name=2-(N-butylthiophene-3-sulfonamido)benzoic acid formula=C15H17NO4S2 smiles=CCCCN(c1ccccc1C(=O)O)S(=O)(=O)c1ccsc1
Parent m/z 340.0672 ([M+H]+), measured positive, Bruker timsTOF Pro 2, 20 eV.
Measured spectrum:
- INTENSE [over 30%]: 193.110 [C11H15NO2+], 150.056 [C8H8NO2+]
- MODERATE [5 to 30%]: 175.100 [C11H13NO+], 132.045 [C8H6NO+], 322.056 [C15H16NO3S2+]
- FAINT [up to 5%]: 133.053 [C8H7NO+], 190.087 [C11H12NO2+]
